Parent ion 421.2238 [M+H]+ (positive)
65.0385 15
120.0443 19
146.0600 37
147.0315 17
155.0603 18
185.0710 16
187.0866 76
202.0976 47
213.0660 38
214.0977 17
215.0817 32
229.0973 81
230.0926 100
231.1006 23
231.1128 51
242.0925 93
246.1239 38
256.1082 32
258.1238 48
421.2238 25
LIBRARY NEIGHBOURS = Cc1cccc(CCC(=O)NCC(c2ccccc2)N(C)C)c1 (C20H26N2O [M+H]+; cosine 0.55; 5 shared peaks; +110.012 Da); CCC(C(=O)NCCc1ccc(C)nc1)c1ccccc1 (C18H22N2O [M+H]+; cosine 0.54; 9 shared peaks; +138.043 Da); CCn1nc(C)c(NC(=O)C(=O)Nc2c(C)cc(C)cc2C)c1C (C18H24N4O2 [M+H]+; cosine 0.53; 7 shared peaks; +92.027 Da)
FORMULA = C24H28N4O3
CLASS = Diazinanes / Piperazines
SMILES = COc1cc2nc(C3CC3)nc(N3CCN(c4ccccc4OC)CC3)c2cc1OC
INSTRUMENT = Orbitrap ID-X, MSn scans merged into one pseudo-MS2
COLLISION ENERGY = stepped or merged NCE 20/40/60
